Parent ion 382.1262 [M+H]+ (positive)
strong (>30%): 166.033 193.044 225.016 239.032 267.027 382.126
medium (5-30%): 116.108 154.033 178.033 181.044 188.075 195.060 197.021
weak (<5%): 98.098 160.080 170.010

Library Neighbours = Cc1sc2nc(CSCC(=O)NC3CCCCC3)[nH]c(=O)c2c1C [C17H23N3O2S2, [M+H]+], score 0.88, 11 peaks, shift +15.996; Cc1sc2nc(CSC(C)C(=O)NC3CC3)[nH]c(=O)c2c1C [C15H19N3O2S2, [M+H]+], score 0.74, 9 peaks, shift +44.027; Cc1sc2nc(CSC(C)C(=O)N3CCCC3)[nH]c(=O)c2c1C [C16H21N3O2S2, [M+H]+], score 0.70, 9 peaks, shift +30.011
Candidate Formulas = C10H20F4N5O4P (+0.1 ppm), C14H24FN3O4S2 (-0.8 ppm), C17H23N3O3S2 (+2.2 ppm), C14H19N7O4S (-7.9 ppm); 122 CHNOPSFCl formulas within 10 ppm
Formula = C17H23N3O3S2
Precursor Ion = C17H24N3O3S2+
Fragments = 267.027 C11H11N2O2S2+, 239.032 C10H11N2OS2+, 225.016 C9H9N2OS2+, 197.021 C8H9N2S2+, 195.060 C9H11N2OS+, 193.044 C9H9N2OS+, 166.033 C8H8NOS+, 116.108 C6H14NO+
Groups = amide, thioether, morpholine, thiophene, pyrimidine
Smiles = Cc1sc2nc(CSCC(=O)N3CC(C)OC(C)C3)[nH]c(=O)c2c1C
Instrument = Bruker timsTOF Pro 2
Collision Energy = 20/40/60 eV combined
Ccs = 192.7
